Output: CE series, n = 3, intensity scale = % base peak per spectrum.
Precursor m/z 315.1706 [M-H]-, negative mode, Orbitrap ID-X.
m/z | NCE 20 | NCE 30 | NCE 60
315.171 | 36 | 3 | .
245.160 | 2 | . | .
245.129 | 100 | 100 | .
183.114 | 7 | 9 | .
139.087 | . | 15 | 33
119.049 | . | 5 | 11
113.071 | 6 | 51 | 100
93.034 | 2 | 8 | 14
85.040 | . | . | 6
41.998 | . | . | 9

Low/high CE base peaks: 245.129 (C14H17N2O2-) / 113.071 (C5H9N2O-).
Q: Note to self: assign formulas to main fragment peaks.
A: 245.129 C14H17N2O2-, 139.087 C7H11N2O-, 119.049 C8H7O-, 113.071 C5H9N2O-, 93.034 C6H5O-
Q: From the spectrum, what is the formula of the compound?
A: C18H24N2O3
Q: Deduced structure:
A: CCCC(=O)N1CCCC1C(=O)NC1COc2ccccc2C1
